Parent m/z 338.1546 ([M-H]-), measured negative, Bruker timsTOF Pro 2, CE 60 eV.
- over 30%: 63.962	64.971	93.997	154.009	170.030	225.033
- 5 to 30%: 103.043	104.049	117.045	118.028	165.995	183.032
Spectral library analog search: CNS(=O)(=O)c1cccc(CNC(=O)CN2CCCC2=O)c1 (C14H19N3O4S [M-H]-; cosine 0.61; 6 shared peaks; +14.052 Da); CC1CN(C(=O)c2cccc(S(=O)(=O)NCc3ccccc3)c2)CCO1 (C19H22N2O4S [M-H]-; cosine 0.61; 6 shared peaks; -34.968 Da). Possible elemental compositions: C16H25N3O3S (+0.6 ppm), C17H26NO4P (+5.7 ppm), C16H28ClF2NS (+5.8 ppm), C12H21N9OS (+8.5 ppm); 40 CHNOPSFCl formulas within 10 ppm. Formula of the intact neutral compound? C16H25N3O3S. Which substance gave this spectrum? 3-(cyclopentylmethyl)-3-methyl-1-{[4-(methylsulfamoyl)phenyl]methyl}urea. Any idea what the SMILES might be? S(=O)(=O)(NC)c1ccc(CNC(=O)N(C)CC2CCCC2)cc1.
